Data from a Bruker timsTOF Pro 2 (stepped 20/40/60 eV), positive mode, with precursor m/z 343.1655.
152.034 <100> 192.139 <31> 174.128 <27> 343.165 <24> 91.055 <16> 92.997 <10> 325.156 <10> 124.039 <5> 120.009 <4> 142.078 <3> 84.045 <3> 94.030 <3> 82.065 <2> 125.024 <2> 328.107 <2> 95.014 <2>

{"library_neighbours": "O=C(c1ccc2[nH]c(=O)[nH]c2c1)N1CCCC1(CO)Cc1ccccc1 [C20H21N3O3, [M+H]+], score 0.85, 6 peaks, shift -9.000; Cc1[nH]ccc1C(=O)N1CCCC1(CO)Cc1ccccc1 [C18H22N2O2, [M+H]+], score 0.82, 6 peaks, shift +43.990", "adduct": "[M+H]+", "formula": "C19H22N2O4", "smiles": "COc1cc(=O)[nH]cc1C(=O)N1CCCC(CO)(c2ccccc2)C1"}
